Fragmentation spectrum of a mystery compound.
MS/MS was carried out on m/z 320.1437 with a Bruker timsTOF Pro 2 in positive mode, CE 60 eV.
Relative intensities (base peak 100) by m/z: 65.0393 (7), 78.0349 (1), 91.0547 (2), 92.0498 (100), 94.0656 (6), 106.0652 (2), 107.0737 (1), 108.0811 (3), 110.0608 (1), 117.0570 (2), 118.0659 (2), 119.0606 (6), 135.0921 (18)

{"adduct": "[M+H]+", "formula": "C16H21N3O2S", "smiles": "CCS(=O)(=O)c1ccccc1NCc1cccnc1N(C)C"}
